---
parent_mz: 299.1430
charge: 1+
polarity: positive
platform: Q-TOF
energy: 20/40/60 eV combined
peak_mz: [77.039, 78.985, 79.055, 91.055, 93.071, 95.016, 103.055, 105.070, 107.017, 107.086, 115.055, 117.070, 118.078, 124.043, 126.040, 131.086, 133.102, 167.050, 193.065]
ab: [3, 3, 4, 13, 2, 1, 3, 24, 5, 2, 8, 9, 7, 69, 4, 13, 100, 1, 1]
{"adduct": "[M+H]+", "fragments": "133.102 C10H13+; 131.086 C10H11+; 124.043 C3H10NO2S+; 105.070 C8H9+; 91.055 C7H7+", "diagnostic_ions": "91.055 = benzyl/tropylium; 77.039 = phenyl", "formula": "C14H22N2O3S", "smiles": "Cc1cccc(C(C)NC(=O)NCCS(C)(=O)=O)c1C"}
